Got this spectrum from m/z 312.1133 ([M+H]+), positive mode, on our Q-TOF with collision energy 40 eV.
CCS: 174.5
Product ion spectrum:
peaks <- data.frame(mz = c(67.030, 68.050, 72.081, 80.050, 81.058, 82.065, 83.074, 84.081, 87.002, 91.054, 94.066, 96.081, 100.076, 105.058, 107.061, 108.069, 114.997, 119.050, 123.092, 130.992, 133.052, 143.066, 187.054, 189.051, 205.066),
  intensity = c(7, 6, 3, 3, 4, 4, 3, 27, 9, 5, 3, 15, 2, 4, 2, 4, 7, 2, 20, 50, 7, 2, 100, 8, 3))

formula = C12H17N5O3S
smiles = CC(C)Cn1cnc(S(=O)(=O)Nc2noc(C3CC3)n2)c1
